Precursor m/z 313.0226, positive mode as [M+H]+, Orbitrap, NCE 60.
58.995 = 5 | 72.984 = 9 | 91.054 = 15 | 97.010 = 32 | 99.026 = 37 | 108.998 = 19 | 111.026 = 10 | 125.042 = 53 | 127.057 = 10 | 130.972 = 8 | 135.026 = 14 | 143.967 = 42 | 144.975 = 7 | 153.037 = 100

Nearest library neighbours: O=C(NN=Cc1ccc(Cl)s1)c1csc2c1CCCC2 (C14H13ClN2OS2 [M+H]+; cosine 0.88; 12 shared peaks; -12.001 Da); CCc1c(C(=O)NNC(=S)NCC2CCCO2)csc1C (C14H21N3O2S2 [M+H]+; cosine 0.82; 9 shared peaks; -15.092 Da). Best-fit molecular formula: C13H13ClN2OS2. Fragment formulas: 153.037 C8H9OS+, 143.967 C5H3ClNS+, 125.042 C7H9S+. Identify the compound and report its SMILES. CCc1c(C(=O)NN=Cc2ccc(Cl)s2)csc1C.
